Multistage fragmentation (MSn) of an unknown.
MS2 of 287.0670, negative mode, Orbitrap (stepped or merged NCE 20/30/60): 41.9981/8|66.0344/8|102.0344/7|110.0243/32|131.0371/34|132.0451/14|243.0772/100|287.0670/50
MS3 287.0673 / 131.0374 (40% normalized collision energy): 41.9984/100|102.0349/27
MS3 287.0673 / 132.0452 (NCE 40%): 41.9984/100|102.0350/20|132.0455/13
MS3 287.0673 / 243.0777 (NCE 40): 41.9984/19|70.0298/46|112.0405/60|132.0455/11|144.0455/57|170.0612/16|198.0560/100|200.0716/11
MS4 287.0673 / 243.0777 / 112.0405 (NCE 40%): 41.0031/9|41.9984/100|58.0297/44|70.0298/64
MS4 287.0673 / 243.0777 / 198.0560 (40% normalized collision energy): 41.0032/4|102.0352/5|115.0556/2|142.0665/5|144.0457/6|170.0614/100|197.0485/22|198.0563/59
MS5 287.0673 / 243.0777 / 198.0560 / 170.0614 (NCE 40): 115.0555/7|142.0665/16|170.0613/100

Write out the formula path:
C14H11N2O5-, minus C6H6NO4 gives C8H5NO-
C14H11N2O5-, minus C6H5NO4 gives C8H6NO-
C14H11N2O5-, minus CO2 gives C13H11N2O3-, minus C8H5NO gives C5H6NO2-
C14H11N2O5-, minus CO2 gives C13H11N2O3-, minus CH3NO gives C12H8NO2-, minus CO gives C11H8NO-
{"adduct": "[M-H]-", "formula": "C14H12N2O5", "smiles": "O=C1CCC(N2Cc3ccc(C(=O)O)cc3C2=O)C(=O)N1"}
